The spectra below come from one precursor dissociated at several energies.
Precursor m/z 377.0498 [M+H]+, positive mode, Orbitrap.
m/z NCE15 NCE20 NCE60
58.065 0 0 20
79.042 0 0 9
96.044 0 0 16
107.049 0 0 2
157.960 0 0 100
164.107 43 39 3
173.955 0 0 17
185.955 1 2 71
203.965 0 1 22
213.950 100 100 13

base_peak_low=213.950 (C7H5BrNO2+); base_peak_high=157.960 (C5H5BrN+)
Q: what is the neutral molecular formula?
C17H17BrN2O3
Tentative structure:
CC1CN(C(=O)Cn2cc(Br)ccc2=O)Cc2ccccc2O1
